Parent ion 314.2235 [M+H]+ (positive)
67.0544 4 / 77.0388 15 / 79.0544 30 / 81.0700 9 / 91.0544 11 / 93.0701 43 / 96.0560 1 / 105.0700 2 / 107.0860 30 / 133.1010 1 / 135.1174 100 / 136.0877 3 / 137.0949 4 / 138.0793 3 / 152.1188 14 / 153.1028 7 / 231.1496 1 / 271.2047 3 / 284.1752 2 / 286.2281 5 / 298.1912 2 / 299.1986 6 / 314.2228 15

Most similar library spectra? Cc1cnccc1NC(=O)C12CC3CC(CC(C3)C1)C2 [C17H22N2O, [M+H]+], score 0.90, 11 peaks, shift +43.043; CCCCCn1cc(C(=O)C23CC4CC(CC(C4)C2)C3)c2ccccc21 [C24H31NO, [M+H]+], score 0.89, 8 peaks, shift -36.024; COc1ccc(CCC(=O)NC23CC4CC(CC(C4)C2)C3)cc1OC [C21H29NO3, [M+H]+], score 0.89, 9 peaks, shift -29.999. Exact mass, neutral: 313.2154. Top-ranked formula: C19H27N3O. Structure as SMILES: CC(C)(C)c1ncc(NC(=O)C23CC4CC(CC(C4)C2)C3)cn1. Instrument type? Bruker timsTOF Pro 2. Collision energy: 60 eV. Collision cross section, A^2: 188.5.
